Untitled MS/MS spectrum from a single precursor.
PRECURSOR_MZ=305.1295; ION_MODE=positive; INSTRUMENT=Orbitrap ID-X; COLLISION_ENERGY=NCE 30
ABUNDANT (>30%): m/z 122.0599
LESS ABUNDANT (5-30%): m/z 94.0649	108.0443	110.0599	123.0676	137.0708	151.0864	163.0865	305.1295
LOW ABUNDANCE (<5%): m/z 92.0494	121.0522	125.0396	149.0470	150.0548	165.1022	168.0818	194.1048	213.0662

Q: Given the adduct [M+H]+, what is the neutral mass? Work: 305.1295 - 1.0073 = 304.1222 Da.
Accurate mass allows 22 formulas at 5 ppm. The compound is C16H17FN2O3 (-0.3 ppm, 9 rings plus double bonds).
Peak-by-peak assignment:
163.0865 C9H11N2O+, loss of C7H7FO2
151.0864 C8H11N2O+, loss of C8H7FO2
123.0676 C7H9NO+, loss of C9H9FNO2
122.0599 C7H8NO+, loss of C9H10FNO2
110.0599 C6H8NO+, loss of C10H10FNO2
108.0443 C6H6NO+, loss of C10H12FNO2
94.0649 C6H8N+, loss of C10H10FNO3
Pieces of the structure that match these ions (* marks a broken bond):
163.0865 *CC(=O)N(C)Cc1cccnc1*
151.0864 *N(C)Cc1cccnc1OC
123.0676 *Cc1cccnc1OC
122.0599 *Cc1cccnc1OC
Solution: 2-(4-FLUOROPHENOXY)-N-[(2-METHOXYPYRIDIN-3-YL)METHYL]-N-METHYLACETAMIDE (C16H17FN2O3), SMILES COc1ncccc1CN(C)C(=O)COc1ccc(F)cc1.
